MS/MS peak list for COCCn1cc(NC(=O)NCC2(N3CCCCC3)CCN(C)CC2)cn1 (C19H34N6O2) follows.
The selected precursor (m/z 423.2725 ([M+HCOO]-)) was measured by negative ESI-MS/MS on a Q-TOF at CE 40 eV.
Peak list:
(81.032,19), (81.045,4) C4H5N2-, (108.055,3) C5H6N3-, (140.082,100) C6H10N3O-, (377.265,8) C19H33N6O2-
